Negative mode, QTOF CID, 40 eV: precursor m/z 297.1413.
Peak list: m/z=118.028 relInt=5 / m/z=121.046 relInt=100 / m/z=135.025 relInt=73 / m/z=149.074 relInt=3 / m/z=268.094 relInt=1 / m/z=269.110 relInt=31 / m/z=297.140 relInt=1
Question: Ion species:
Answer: [M-H]-
Question: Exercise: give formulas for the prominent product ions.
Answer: 269.110 C16H14FN2O-, 149.074 C8H9N2O-, 135.025 C8H4FO-, 121.046 C8H6F-, 118.028 C7H4NO-
Question: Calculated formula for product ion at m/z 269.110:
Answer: C16H14FN2O-
Question: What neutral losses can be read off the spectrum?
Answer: C2H4 (ethylene) to 269.110
Question: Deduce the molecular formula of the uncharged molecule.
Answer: C18H19FN2O
Question: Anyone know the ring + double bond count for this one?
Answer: 10
Question: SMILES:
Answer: NCc1cccc(NC(=O)C2(c3ccc(F)cc3)CCC2)c1
